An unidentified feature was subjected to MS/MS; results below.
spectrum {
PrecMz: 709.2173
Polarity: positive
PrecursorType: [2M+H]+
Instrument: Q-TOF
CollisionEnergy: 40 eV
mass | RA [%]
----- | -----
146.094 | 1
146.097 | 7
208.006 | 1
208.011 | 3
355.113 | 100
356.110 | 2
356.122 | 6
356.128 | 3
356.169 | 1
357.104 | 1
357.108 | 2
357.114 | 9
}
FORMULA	C19H18N2O3S
GROUPS	sulfonamide; benzene ring; pyridine
NAME	6-[(1-methyl-1,2,3,4-tetrahydroisoquinolin-2-yl)sulfonyl]-1,2-dihydroquinolin-2-one
SMILES	CC1c2ccccc2CCN1S(=O)(=O)c1ccc2[nH]c(=O)ccc2c1
